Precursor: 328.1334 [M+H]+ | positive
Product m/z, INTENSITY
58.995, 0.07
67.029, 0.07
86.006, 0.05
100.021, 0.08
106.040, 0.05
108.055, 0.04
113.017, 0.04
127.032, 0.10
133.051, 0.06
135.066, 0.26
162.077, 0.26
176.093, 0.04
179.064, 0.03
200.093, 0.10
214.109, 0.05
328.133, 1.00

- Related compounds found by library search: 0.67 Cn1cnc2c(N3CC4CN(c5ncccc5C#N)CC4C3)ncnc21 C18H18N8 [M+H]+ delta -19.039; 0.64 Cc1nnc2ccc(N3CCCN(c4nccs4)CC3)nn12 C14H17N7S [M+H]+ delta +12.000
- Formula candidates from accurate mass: C14H27ClFNS2 (+1.1 ppm), C15H17N7S (-1.5 ppm), C9H16F3N7O3 (-1.7 ppm), C17H18ClN5 (+3.2 ppm), C12H23FNO6P (+4.3 ppm); 26 CHNOPSFCl formulas within 5 ppm
- Give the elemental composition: C15H17N7S
- Mass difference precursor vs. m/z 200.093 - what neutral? C5H8N2S
- MS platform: Orbitrap ID-X, MSn scans merged into one pseudo-MS2
- CE: NCE 20/40/60 merged
